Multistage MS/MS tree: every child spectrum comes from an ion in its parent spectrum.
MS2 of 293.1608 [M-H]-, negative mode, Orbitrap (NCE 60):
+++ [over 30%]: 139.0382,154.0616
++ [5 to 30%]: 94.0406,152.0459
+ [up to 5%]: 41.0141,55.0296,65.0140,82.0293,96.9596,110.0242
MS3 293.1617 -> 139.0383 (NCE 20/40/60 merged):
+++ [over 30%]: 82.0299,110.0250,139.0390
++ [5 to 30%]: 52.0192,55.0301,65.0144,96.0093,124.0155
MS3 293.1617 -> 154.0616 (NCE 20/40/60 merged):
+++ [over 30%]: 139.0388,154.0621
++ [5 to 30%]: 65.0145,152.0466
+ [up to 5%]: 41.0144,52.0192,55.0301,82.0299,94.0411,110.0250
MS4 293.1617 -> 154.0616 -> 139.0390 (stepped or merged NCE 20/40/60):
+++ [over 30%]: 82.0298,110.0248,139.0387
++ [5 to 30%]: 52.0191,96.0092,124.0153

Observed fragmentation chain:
C14H21N4O3- -(C9H16NO)-> C5H5N3O2-
C14H21N4O3- -(C8H13NO)-> C6H8N3O2- -(CH3)-> C5H5N3O2-
1. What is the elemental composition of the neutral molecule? C14H22N4O3
2. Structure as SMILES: CC(C)C1(CNC(=O)Nc2cc(C(=O)OC)nn2C)CC1
